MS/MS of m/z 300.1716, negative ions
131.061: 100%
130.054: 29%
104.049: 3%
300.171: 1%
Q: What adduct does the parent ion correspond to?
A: [M-H]-
Q: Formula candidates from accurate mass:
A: C17H23N3O2 (-0.5 ppm), C12H24ClN7 (+2.3 ppm), C12H26F3N3S (-3.6 ppm), C14H24FN3O3 (-4.3 ppm); 16 CHNOPSFCl formulas within 10 ppm
Q: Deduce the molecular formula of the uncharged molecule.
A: C17H23N3O2
Q: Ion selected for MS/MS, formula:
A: C17H22N3O2-
Q: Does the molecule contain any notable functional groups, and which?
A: amide; alcohol; benzene ring; pyrazole
Q: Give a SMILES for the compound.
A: O=C(Cc1ccc2[nH]ncc2c1)NCCC1CCCCC1O
Q: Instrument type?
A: Bruker timsTOF Pro 2
Q: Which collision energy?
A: 40 eV
Q: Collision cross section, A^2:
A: 190.9
